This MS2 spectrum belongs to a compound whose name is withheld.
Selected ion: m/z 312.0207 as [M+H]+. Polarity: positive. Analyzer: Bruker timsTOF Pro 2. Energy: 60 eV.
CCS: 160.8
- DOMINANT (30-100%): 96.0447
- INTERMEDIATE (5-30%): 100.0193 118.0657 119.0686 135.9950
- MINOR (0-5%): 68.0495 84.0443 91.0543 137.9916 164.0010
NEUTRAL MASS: 311.0131
PRECURSOR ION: C12H11ClN3O3S+
FRAGMENTS: 135.9950 C7H3ClN+; 100.0193 C7H2N+; 96.0447 C5H6NO+
FORMULA: C12H10ClN3O3S
RDBE: 9
GROUPS: nitrile; sulfonamide; benzene ring; aryl chloride
SMILES: c1nc(CNS(=O)(=O)c2cccc(Cl)c2C#N)oc1C
